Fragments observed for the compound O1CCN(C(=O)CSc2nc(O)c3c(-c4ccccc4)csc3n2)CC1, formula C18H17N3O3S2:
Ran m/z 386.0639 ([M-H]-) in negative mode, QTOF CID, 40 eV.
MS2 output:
low abundance [<5%]:
184.0222
less abundant [5-30%]:
227.0280
abundant [>30%]:
271.0007 / 298.9955
